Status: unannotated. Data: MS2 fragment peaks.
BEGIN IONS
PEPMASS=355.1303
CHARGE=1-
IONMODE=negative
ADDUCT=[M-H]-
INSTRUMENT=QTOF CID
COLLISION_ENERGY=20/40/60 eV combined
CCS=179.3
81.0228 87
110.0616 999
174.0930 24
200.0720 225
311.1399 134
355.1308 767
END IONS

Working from [M-H]-: M = 355.1303 + 1.0073 = 356.1376 Da.
Candidates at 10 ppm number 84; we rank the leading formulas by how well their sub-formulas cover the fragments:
C12H20N8O3S -0.9 ppm, 100%
C19H20N2O5 +1.0 ppm, 100%
C16H21FN2O6 -2.2 ppm, 100%
Tie-break: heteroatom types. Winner C19H20N2O5 (+1.0 ppm, RDBE 11); runner-up C12H20N8O3S needs more element kinds.
Formulas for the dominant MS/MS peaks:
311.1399 C18H19N2O3-, loss of carbon dioxide (CO2)
200.0720 C12H10NO2-, loss of C7H9NO3
110.0616 C6H8NO-, loss of C13H11NO4
Fragmentation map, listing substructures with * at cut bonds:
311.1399 *c1cc(CNC(=O)Cc2ccc(N3CCCC3=O)cc2)oc1C
200.0720 *C(=O)Cc1ccc(N2CCCC2=O)cc1
110.0616 *NCc1cc(*)c(C)o1
Answer: C19H20N2O5, c1cc(N2CCCC2=O)ccc1CC(=O)NCc1cc(C(=O)O)c(C)o1
